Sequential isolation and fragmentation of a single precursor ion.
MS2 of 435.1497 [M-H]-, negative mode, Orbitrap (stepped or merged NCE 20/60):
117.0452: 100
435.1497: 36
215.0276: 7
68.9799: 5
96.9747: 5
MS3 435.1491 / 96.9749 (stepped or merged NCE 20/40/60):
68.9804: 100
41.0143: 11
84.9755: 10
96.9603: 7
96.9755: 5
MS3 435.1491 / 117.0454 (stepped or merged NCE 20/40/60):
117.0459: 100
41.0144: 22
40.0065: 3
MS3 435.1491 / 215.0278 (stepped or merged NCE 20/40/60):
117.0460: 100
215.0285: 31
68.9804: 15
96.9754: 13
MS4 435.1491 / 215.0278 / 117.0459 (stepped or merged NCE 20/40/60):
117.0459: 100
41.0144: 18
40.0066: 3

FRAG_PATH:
C23H23N4O3S-, minus C12H16N2O2 gives C11H7N2OS-
Formula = C23H24N4O3S
Smiles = O=C(Cc1csc(Nc2ccccc2)n1)N1CCN(Cc2ccc3c(c2)OCO3)CC1
